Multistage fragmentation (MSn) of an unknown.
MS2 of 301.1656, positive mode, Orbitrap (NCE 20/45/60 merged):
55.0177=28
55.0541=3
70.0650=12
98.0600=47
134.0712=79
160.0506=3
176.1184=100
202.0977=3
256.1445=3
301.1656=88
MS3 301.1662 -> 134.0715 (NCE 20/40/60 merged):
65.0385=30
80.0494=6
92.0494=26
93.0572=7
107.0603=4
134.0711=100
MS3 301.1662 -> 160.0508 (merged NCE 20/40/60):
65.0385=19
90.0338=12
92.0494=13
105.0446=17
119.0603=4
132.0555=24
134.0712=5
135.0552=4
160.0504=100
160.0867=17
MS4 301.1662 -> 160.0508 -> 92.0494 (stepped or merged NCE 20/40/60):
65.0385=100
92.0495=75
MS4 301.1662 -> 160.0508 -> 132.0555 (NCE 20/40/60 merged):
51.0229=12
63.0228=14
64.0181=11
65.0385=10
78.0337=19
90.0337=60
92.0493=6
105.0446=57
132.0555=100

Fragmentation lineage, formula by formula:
C16H21N4O2+ -(C9H13NO2)-> C7H8N3+
C16H21N4O2+ -(C8H15NO)-> C8H6N3O+ -(C2N2O)-> C6H6N+
C16H21N4O2+ -(C8H15NO)-> C8H6N3O+ -(CO)-> C7H6N3+
{"adduct": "[M+H]+", "formula": "C16H20N4O2", "smiles": "CCCn1c(NC(=O)C2CCCC(=O)N2)nc2ccccc21"}
